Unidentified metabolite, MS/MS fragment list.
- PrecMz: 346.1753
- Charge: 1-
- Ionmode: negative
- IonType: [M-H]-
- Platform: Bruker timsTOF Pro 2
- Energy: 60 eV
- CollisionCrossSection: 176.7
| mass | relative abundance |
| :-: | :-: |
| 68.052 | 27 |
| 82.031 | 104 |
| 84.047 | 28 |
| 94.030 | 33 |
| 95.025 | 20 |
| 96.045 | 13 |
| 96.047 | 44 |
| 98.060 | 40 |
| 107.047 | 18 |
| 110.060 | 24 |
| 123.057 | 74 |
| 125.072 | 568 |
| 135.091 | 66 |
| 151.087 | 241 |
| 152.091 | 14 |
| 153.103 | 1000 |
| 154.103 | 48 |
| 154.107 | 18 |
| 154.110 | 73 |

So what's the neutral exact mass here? 347.1821. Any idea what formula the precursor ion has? C16H23F3N3O2-. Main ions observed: 153.103 C8H13N2O-, 151.087 C8H11N2O-, 125.072 C6H9N2O-. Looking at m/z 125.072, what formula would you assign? C6H9N2O-. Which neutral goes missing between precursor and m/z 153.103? C8H10F3NO. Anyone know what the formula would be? C16H24F3N3O2. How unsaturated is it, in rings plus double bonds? 5. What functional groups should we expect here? amide, urea, pyrrolidine, trifluoromethyl. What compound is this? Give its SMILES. O=C(NC1CC1)C1CCCN1C(=O)NC(C1CCCC1)C(F)(F)F. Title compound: N1-(1-cyclopentyl-2,2,2-trifluoroethyl)-N2-cyclopropylpyrrolidine-1,2-dicarboxamide.
